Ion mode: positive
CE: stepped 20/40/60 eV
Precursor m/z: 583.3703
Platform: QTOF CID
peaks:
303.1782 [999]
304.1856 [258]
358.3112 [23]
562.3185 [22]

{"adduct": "[2M+Na]+", "formula": "C14H24N4O2", "precursor_ion": "C28H48N8NaO4+"}
